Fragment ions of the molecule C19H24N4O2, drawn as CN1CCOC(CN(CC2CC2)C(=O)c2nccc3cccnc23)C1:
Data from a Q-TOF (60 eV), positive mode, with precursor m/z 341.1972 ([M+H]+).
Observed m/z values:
70.0653 4
72.0809 3
82.0651 2
84.0808 2
86.0965 3
88.0761 2
96.0817 2
102.0344 13
112.0766 14
114.0918 9
116.0505 4
129.0456 100
131.0611 31
143.0609 13
159.0559 11
168.0689 2
169.0754 3
170.0724 2
